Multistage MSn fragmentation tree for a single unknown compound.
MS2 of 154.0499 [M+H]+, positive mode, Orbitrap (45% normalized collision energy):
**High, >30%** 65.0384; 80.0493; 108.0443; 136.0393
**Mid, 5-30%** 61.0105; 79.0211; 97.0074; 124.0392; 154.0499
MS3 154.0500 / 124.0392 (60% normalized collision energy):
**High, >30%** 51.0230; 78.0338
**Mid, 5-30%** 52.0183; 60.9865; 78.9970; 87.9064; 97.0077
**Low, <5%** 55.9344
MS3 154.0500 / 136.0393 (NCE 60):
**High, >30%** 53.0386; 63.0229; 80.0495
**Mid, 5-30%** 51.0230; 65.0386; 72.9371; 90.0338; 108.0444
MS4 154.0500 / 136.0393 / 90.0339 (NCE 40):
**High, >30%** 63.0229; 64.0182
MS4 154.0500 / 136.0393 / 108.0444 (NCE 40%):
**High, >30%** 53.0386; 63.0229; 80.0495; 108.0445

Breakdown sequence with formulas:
C7H8NO3+, minus CH2O gives C6H6NO2+
C7H8NO3+, minus H2O gives C7H6NO2+, minus CH2O2 gives C6H4N+
C7H8NO3+, minus H2O gives C7H6NO2+, minus CO gives C6H6NO+
{"formula": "C7H7NO3", "class": "Benzoic acids and derivatives", "name": "3-Amino-4-hydroxybenzoic acid", "smiles": "Nc1cc(C(=O)O)ccc1O", "reported_from": "Streptomyces griseus"}
